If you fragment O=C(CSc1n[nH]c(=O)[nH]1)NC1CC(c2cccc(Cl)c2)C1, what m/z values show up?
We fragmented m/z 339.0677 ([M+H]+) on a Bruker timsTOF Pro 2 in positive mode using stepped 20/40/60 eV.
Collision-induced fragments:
Major, > 30 %: 125.0159	129.0701	130.0072	130.0776	158.0023	165.0470	339.0670
Moderate, 5–30 %: 111.9967	115.0546	128.0623	182.0735
Ion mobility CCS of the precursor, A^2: 190.7
